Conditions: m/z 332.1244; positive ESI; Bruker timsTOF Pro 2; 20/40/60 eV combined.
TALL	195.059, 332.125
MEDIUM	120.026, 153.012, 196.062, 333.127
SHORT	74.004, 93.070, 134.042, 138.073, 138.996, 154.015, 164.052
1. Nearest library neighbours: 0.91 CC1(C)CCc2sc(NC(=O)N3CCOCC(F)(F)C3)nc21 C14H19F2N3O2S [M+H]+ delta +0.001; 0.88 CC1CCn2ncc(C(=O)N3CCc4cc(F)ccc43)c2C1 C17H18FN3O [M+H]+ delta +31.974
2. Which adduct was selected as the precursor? [M+H]+
3. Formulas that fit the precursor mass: C14H19F2N3O2S (+1.6 ppm), C13H18FN3O6 (-2.5 ppm), C12H21F3NO4P (+3.3 ppm), C9H22N3O8P (+8.1 ppm); 57 CHNOPSFCl formulas within 10 ppm
4. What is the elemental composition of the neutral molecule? C14H19F2N3O2S
5. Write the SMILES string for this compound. CC1CCc2nc(NC(=O)N3CCOCC(F)(F)C3)sc2C1
